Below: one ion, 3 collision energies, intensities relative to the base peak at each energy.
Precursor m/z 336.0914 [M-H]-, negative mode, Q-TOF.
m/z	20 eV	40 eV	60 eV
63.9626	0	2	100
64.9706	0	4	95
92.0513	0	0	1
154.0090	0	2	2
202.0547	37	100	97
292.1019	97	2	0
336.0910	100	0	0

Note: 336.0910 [C16H18NO5S-] is the top peak at low CE, replaced by 63.9626 [O2S-] once the energy is high.
Fragments	292.1019 C15H18NO3S-; 202.0547 C8H12NO3S-; 64.9706 HO2S-; 63.9626 O2S-
Formula	C16H19NO5S
Smiles	Cc1ccc(S(=O)(=O)N2CC3C4CCC(O4)C3C2)cc1C(=O)O
